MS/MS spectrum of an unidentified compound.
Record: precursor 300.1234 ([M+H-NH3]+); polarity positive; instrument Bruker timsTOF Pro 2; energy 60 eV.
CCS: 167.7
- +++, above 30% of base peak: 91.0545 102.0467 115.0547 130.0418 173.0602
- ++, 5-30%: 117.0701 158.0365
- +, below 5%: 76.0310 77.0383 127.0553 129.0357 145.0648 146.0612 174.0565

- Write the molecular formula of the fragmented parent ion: C17H18NO4+
- Note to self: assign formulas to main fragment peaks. 173.0602 C11H9O2+; 130.0418 C9H6O+; 115.0547 C9H7+; 102.0467 C8H6+; 91.0545 C7H7+
- Can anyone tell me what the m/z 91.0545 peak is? C7H7+
- Which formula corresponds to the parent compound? C17H20N2O4
- Structural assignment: CCc1ccc2occ(C(=O)N3CCOC(C)C3C(N)=O)c2c1
- Best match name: (2R,3S)-4-(5-ethyl-1-benzofuran-3-carbonyl)-2-methylmorpholine-3-carboxamide
